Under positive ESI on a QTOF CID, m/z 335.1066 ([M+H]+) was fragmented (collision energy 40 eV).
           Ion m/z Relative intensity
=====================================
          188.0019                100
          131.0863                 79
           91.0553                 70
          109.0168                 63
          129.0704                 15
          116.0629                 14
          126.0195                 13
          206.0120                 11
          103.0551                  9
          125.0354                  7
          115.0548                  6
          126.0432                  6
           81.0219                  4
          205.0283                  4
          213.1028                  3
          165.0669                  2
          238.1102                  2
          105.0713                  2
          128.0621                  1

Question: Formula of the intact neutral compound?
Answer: C16H18N2O4S
Question: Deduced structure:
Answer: CS(=O)(=O)Cc1nc(C(=O)NCC2(c3ccccc3)CC2)co1
